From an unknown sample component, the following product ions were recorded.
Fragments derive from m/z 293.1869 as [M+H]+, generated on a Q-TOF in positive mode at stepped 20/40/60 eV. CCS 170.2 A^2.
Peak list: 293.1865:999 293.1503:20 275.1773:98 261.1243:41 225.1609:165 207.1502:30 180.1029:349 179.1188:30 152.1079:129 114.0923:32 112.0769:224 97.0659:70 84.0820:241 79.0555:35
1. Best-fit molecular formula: C16H24N2O3
2. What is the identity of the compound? 1-cyclopropanecarbonyl-N-{7-oxabicyclo[2.2.1]heptan-2-yl}piperidine-3-carboxamide
3. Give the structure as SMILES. O=C(NC1CC2CCC1O2)C1CCCN(C(=O)C2CC2)C1
